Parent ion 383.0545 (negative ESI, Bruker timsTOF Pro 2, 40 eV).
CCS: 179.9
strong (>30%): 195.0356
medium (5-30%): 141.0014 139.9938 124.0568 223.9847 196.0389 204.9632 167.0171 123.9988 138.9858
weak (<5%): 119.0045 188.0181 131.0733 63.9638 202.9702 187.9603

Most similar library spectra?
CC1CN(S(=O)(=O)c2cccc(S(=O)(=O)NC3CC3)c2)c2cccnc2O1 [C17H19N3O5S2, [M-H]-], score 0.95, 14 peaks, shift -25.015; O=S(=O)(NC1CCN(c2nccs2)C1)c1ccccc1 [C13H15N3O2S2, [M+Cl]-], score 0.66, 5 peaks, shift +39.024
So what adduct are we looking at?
[M-H]-
Uncharged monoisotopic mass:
384.0614
Formulas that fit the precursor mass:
C16H17FN2O4S2 (+1.0 ppm), C14H18ClFO9 (-1.5 ppm), C19H9ClN8 (-5.5 ppm), C11H13Cl2F3N8 (+6.6 ppm), C17H13F4N2O2P (-8.6 ppm); 205 CHNOPSFCl formulas within 10 ppm
Formula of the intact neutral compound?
C16H17FN2O4S2
Top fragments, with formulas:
204.9632 C6H5O4S2-; 167.0171 C8H7O2S-; 141.0014 C6H5O2S-; 139.9938 C6H4O2S-; 124.0568 C7H7FN-
Structure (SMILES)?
CN(c1ccccc1F)S(=O)(=O)c1cccc(S(=O)(=O)NC2CC2)c1
Chemical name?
N3-cyclopropyl-N1-(2-fluorophenyl)-N1-methylbenzene-1,3-disulfonamide
